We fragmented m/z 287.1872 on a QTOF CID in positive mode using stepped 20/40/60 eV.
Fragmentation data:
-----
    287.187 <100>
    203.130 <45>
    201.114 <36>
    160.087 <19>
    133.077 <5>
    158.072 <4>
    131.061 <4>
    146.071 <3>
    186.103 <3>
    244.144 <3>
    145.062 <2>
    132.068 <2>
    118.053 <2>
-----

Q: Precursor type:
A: [M+H]+
Q: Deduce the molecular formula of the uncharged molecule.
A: C16H22N4O
Q: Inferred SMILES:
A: CC(C)(C)C(=O)N1CCN(c2cccc3[nH]ncc23)CC1
Q: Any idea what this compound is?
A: 1-[4-(1H-indazol-4-yl)piperazin-1-yl]-2,2-dimethylpropan-1-one
